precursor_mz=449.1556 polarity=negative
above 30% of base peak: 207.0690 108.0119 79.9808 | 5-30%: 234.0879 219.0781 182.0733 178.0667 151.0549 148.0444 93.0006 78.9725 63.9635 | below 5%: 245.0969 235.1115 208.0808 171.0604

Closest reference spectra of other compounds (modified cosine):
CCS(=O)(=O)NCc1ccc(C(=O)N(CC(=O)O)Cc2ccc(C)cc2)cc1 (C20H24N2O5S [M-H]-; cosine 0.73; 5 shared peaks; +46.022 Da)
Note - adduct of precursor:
[M+HCOO]-
Formulas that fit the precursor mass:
C21H25FN2O3S (+1.0 ppm), C18H26F2N2O4S (-1.8 ppm), C11H23F3N8O3S (+2.0 ppm), C20H24N2O7 (-2.4 ppm), C15H32O8S2 (+8.8 ppm); 146 CHNOPSFCl formulas within 10 ppm
From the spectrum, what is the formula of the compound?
C21H25FN2O3S
Formula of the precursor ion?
C22H26FN2O5S-
For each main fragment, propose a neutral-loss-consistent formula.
178.0667 C13H8N-; 108.0119 C2H6NO2S-; 93.0006 C2H5O2S-; 79.9808 H2NO2S-; 78.9725 HNO2S-
Functional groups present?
amide; sulfonamide; benzene ring; piperidine; aryl fluoride
Proposed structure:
CCS(=O)(=O)N1CCC(C(=O)NCc2ccc(-c3ccccc3)cc2F)CC1
Which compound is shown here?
1-(ethanesulfonyl)-N-({3-fluoro-[1,1'-biphenyl]-4-yl}methyl)piperidine-4-carboxamide
MS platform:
Bruker timsTOF Pro 2
CE:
60 eV
Collision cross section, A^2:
214.3
